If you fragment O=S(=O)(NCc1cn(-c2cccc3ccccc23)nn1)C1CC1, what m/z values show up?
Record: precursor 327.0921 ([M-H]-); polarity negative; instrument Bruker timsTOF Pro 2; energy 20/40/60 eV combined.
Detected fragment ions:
79.981 13
120.012 100
166.066 81
193.074 7
221.083 5
Collision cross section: 184.6
